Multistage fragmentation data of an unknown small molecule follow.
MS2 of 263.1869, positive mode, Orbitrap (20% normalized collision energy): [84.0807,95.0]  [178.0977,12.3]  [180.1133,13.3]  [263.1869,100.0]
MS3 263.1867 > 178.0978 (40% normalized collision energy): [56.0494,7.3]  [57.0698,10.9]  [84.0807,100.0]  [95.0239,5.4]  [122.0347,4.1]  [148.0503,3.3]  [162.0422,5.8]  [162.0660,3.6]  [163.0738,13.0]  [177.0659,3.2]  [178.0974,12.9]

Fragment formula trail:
C14H23N4O+ -(C5H11N)-> C9H12N3O+
Adduct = [M+H]+
Formula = C14H22N4O
Smiles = CC1(CNC(=O)c2cnn(C3CCCNC3)c2)CC1
